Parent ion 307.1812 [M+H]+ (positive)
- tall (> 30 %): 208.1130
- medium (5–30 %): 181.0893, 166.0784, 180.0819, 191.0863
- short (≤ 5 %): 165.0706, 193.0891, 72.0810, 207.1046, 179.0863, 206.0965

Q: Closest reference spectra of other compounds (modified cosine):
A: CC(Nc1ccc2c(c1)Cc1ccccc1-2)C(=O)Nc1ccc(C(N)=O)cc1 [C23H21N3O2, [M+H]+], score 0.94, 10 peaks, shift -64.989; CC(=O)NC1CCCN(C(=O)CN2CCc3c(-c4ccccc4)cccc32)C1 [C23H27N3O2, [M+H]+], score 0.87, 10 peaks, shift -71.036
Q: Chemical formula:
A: C20H22N2O
Q: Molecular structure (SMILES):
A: c12cc(NC(C)C(=O)N3CCCC3)ccc1-c1ccccc1C2
Q: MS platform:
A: Bruker timsTOF Pro 2
Q: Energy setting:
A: 40 eV
Q: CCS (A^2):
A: 180.1
